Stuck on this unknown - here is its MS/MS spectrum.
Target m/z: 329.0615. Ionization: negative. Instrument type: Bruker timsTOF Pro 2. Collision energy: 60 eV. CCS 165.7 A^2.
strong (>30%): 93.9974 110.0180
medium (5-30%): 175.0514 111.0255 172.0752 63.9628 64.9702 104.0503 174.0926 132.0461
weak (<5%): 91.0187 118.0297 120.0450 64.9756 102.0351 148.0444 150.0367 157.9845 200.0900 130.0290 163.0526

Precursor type [M-H]-; M(neutral) = 329.0615 + 1.0073 = 330.0688 Da.
Elemental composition C13H15FN2O5S (+0.6 ppm, RDBE 7), picked from 95 formulas within 10 ppm.
Annotated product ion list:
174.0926 C11H12NO-, loss of C2H2FNO4S
172.0752 C11H10NO-, loss of C2H4FNO4S
118.0297 C7H4NO-, loss of C6H10FNO4S
93.9974 CH4NO2S-, loss of C12H10FNO3
64.9702 HO2S-, loss of C13H13FN2O3
63.9628 O2S-, loss of C13H14FN2O3
Structural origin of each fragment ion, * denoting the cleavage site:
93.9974 *S(=O)(=O)NC
Identified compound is 1-[4-fluoro-3-(methylsulfamoyl)benzoyl]pyrrolidine-3-carboxylic acid; C13H15FN2O5S; CNS(=O)(=O)c1cc(C(=O)N2CCC(C(=O)O)C2)ccc1F
